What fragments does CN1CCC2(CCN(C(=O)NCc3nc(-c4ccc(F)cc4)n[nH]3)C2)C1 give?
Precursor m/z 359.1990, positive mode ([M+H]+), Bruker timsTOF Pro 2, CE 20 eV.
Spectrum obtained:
dominant [30-100%]:
359.2002 [C18H24FN6O+], 141.1391 [C8H17N2+], 219.0687 [C10H8FN4O+]
intermediate [5-30%]:
167.1187 [C9H15N2O+]
minor [0-5%]:
142.1361
CCS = 255.0
